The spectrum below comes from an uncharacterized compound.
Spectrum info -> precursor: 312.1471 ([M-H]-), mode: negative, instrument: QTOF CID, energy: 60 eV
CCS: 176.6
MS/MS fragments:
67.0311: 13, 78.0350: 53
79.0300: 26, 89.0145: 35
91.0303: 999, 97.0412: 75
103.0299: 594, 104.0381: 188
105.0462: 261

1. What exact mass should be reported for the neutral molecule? 313.1539
2. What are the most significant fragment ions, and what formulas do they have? 105.0462 C6H5N2-; 104.0381 C6H4N2-; 103.0299 C6H3N2-; 97.0412 C4H5N2O-; 91.0303 C5H3N2-; 89.0145 C5HN2-; 78.0350 C5H4N-
3. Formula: C16H19N5O2
4. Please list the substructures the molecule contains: amide; nitrile; imidazole
5. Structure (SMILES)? CCn1ccnc1C1OCCC1NC(=O)c1cc(C#N)cn1C
